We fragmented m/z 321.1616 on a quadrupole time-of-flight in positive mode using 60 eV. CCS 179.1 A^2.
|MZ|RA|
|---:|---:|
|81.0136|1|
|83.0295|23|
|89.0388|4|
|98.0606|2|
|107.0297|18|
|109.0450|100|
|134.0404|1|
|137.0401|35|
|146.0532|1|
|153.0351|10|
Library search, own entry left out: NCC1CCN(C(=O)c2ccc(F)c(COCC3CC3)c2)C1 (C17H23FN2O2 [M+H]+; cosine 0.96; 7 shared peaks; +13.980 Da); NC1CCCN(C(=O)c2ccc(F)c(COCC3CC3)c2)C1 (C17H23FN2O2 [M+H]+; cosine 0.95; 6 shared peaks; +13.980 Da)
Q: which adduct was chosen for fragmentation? [M+H]+
Q: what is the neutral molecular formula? C17H21FN2O3
Can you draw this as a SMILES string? C1CC1COCc1cc(C(=O)NC2CCN(C)C2=O)ccc1F
